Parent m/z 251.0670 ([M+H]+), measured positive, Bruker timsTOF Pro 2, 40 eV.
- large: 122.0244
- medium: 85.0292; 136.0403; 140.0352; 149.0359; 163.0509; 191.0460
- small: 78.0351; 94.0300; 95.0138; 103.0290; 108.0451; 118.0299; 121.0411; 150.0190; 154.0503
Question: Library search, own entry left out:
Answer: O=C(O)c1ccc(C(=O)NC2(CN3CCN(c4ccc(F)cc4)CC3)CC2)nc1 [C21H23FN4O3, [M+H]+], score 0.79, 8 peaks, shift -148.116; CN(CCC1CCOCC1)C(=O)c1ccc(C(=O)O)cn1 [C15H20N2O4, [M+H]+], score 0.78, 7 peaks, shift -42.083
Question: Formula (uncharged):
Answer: C11H10N2O5
Question: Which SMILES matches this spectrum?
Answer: O=C1CC(NC(=O)c2ccc(C(=O)O)cn2)CO1
